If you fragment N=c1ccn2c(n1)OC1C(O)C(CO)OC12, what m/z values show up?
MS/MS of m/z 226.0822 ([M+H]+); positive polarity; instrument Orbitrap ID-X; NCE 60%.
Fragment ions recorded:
5 to 30%: m/z 69.0444,149.0580 [C7H7N3O+],119.0600,82.0284,95.0236 [C4H3N2O+]
over 30%: m/z 135.0549 [C7H7N2O+],178.0609 [C8H8N3O2+],107.0600,80.0491,112.0502 [C4H6N3O+],162.0658 [C8H8N3O+],150.0658 [C7H8N3O+]
